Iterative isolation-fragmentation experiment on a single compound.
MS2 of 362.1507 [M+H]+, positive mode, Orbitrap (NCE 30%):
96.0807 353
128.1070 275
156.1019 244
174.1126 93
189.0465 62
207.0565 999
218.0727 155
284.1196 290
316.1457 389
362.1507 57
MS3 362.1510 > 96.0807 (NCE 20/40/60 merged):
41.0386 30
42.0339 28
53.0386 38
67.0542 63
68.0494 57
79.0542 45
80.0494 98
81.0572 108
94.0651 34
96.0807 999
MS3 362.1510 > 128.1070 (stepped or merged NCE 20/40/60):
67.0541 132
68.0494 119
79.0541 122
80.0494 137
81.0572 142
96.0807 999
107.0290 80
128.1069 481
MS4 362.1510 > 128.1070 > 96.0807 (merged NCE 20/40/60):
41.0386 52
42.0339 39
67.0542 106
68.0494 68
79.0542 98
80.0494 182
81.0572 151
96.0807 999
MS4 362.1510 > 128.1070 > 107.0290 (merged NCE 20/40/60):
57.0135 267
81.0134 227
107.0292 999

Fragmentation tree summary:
C18H21FN3O4+ -(C12H11FN2O4)-> C6H10N+
C18H21FN3O4+ -(C11H7FN2O3)-> C7H14NO+ -(CH4O)-> C6H10N+
FORMULA	C18H20FN3O4
SMILES	COCC1(C(=O)O)CCN(C(=O)c2cc(-c3ccc(F)cc3)n[nH]2)CC1
